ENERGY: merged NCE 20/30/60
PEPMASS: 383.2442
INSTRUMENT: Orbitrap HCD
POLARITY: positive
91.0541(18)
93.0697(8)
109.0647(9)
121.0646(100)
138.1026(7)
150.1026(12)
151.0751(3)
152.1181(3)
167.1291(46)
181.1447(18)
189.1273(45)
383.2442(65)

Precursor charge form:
[M+H]+
Which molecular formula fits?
C22H30N4O2
Exercise: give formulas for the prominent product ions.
189.1273 C13H17O+, 167.1291 C8H15N4+, 150.1026 C8H12N3+, 138.1026 C7H12N3+, 121.0646 C8H9O+, 109.0647 C7H9O+, 93.0697 C7H9+, 91.0541 C7H7+
Annotation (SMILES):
COc1ccccc1C1(C(=O)NCc2nnc3n2CCCCC3)CCCCC1
